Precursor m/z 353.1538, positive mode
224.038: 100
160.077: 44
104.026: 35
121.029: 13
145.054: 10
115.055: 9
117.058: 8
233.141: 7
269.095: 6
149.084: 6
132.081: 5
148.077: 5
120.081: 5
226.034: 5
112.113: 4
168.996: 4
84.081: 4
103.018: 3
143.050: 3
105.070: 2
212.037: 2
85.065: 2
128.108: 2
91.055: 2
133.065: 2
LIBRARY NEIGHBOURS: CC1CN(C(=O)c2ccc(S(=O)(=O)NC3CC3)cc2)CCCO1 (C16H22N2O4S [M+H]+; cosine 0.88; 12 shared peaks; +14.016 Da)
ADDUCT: [M+H]+
FORMULA: C17H24N2O4S
SMILES: CCN(CC1CCCO1)C(=O)c1ccc(S(=O)(=O)NC2CC2)cc1
INSTRUMENT: Bruker timsTOF Pro 2
COLLISION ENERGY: 40 eV
CCS: 189.5
